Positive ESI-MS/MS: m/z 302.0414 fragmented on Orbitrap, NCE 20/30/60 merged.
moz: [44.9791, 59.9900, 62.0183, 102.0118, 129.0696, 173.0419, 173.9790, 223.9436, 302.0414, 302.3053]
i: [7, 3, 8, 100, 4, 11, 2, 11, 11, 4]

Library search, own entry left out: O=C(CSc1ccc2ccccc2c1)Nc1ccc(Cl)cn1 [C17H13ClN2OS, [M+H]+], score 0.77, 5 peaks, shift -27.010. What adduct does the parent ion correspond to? [M+H]+. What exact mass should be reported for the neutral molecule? 301.0344. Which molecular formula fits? C14H11N3OS2. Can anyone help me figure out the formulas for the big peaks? 173.0419 C11H9S+; 129.0696 C10H9+; 102.0118 C2H4N3S+; 44.9791 CHS+. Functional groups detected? amide; thioether; benzene ring. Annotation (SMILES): O=C(CSc1ccc2ccccc2c1)Nc1nncs1. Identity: 2-(2-naphthylsulfanyl)-N-(1,3,4-thiadiazol-2-yl)acetamide.
